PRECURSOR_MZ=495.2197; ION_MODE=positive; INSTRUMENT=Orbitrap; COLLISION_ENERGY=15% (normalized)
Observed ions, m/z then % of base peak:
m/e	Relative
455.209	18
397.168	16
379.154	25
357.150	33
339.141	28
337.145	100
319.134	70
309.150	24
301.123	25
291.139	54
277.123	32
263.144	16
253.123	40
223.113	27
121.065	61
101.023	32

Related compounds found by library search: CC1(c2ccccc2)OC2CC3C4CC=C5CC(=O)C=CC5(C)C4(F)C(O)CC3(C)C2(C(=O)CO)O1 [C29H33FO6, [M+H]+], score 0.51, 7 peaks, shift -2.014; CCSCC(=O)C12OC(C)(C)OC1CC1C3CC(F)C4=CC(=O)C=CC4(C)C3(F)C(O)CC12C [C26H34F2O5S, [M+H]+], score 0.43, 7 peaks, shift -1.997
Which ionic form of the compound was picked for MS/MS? [M+H]+
Elemental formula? C26H32F2O7
Name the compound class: Pregnane steroids
Functional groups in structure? ester, ketone, alcohol, steroid-type tetracycle
Connectivity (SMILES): O1C(C)(C)OC2CC3C4CC(F)C5=CC(=O)C=CC5(C)C4(F)C(O)CC3(C)C12C(=O)COC(C)=O
Name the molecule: fluocinonide
